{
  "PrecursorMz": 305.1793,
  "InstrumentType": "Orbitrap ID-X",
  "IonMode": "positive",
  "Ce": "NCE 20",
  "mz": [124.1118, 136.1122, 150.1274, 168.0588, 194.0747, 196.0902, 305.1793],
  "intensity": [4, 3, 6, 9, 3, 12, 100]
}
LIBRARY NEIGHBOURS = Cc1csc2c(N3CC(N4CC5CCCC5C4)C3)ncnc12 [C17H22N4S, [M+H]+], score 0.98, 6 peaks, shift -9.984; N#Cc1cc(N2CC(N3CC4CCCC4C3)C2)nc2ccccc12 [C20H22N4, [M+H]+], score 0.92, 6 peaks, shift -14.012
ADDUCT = [M+H]+
FORMULA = C16H24N4S
PRECURSOR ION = C16H25N4S+
FRAGMENTS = 196.0902 C9H14N3S+, 194.0747 C9H12N3S+, 168.0588 C7H10N3S+, 150.1274 C10H16N+, 124.1118 C8H14N+
SMILES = CSc1nc(C)cc(N2CC(N3CC4CCCC4C3)C2)n1
